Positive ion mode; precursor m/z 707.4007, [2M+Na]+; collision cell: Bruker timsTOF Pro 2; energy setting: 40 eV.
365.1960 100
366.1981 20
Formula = C19H26N4O2
